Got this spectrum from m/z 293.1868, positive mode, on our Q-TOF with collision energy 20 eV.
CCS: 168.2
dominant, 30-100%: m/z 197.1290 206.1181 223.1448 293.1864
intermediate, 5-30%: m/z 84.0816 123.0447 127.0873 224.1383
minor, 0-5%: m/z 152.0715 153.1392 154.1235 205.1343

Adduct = [M+H]+
Candidate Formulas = C16H24N2O3 (+2.8 ppm), C15H29ClO3 (-3.4 ppm), C13H28N2O3S (-8.7 ppm); 14 CHNOPSFCl formulas within 10 ppm
Formula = C16H24N2O3
Precursor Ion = C16H25N2O3+
Fragments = 223.1448 C12H19N2O2+; 206.1181 C12H16NO2+; 197.1290 C10H17N2O2+; 123.0447 C7H7O2+; 84.0816 C5H10N+
Diagnostic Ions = 84.0816 = tetrahydropyridinium (piperidine type)
Smiles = Cc1coc(C(=O)N2CCCC(NC(=O)C(C)C)C2)c1C
